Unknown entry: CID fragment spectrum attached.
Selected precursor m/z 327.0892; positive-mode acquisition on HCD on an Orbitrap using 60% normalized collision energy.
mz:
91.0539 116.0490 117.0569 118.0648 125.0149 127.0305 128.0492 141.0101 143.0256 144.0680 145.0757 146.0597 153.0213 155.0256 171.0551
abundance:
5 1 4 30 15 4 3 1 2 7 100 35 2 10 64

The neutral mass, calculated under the [M+H]+ assumption, is 327.0892 - 1.0073 = 326.0819 Da.
Taking C18H15ClN2O2 from the 36 candidates at 5 ppm (-0.9 ppm error, RDBE 12).
Assigned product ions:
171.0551 C10H7N2O+, loss of C8H9ClO
146.0597 C9H8NO+, loss of C9H8ClNO
145.0757 C9H9N2+, loss of C9H7ClO2
125.0149 C7H6Cl+, loss of C11H10N2O2; chlorobenzyl
118.0648 C8H8N+, loss of C10H8ClNO2
Interpreted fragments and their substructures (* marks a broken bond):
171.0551 *C(=O)Nc1cncc2ccccc12
145.0757 *Nc1cncc2ccccc12
125.0149 *Cc1cc(Cl)ccc1*
Answer: C18H15ClN2O2, COc1ccc(Cl)cc1CC(=O)Nc1cncc2ccccc12
